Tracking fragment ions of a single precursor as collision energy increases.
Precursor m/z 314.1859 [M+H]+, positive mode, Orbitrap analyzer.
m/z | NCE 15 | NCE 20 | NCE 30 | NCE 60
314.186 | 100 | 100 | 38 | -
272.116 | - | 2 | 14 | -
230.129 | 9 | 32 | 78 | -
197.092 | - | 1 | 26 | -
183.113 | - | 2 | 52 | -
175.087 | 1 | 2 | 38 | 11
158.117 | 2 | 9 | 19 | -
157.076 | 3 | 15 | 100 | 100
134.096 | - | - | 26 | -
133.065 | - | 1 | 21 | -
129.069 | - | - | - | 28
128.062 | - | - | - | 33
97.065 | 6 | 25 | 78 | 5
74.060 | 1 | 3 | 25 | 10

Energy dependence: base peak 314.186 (C18H24N3O2+) at low CE -> 157.076 (C10H9N2+) at high CE.
Formula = C18H23N3O2
Smiles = c1ccc(-c2cc(CN3CCOC4(CCCOC4)C3)[nH]n2)cc1
